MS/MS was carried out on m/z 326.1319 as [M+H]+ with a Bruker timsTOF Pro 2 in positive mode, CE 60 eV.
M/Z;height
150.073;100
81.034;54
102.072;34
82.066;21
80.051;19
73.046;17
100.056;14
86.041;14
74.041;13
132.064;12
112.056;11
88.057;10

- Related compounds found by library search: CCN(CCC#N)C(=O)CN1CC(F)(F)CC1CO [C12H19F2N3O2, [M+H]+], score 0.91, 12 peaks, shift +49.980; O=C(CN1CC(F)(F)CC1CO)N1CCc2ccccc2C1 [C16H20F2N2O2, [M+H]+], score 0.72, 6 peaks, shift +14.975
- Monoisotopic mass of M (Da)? 325.1238
- Which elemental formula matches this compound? C15H17F2N3O3
- Assign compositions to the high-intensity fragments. 150.073 C6H10F2NO+; 102.072 C5H9FN+; 100.056 C5H7FN+; 82.066 C5H8N+; 73.046 C4H6F+
- Compound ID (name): 4-{2-[4,4-difluoro-2-(hydroxymethyl)pyrrolidin-1-yl]acetyl}-1,2,3,4-tetrahydroquinoxalin-2-one
- Structure, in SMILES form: O=C1CN(C(=O)CN2CC(F)(F)CC2CO)c2ccccc2N1
